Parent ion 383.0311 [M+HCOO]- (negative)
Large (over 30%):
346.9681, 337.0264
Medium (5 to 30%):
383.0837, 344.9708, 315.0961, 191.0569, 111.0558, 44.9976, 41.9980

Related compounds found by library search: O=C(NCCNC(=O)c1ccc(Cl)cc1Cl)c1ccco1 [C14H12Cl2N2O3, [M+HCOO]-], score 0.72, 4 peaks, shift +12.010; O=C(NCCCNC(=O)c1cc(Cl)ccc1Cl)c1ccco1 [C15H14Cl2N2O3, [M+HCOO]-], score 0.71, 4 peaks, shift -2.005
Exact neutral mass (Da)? 338.0337
From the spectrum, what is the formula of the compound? C14H12Cl2N4O2
Which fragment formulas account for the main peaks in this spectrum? 337.0264 C14H11Cl2N4O2-, 191.0569 C8H7N4O2-, 41.9980 CNO-
Count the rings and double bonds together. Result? 10
Which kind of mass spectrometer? Orbitrap ID-X
Which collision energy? 20% (normalized)
